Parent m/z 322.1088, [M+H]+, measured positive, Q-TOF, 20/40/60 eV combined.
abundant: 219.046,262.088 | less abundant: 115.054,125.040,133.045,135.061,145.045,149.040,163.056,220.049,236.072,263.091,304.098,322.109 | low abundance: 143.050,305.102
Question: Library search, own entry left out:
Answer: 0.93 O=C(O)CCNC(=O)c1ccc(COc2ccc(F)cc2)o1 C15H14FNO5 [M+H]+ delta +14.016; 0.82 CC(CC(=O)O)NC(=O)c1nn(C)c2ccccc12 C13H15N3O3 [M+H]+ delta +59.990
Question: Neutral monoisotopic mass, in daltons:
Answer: 321.1013
Question: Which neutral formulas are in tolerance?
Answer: C16H16FNO5 (+0.8 ppm), C10H20N5O3PS (-2.9 ppm), C7H15F4N7OS (+6.3 ppm), C13H24NO2PS2 (+9.1 ppm); 59 CHNOPSFCl formulas within 10 ppm
Question: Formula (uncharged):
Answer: C16H16FNO5
Question: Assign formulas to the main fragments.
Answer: 304.098 C16H15FNO4+; 262.088 C14H13FNO3+; 219.046 C12H8FO3+
Question: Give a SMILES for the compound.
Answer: c1(COc2ccc(F)cc2)ccc(C(=O)NC(C)CC(=O)O)o1
